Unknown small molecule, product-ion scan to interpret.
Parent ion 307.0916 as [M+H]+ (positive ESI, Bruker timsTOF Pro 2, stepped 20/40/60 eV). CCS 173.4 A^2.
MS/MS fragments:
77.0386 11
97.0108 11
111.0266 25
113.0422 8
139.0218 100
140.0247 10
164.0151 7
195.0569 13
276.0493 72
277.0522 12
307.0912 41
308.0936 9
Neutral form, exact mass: 306.0838. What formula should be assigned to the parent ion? C15H16FN2O2S+. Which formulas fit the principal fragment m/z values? 276.0493 C14H11FNO2S+; 195.0569 C9H8FN2O2+; 111.0266 C6H7S+; 97.0108 C5H5S+; 77.0386 C6H5+. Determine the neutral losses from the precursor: CH5N (methylamine) to 276.0493. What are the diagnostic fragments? 77.0386 = phenyl. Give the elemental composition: C15H15FN2O2S. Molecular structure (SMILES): CCc1ccsc1C(=O)Nc1ccc(F)c(C(=O)NC)c1. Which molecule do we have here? 3-ethyl-N-[4-fluoro-3-(methylcarbamoyl)phenyl]thiophene-2-carboxamide.
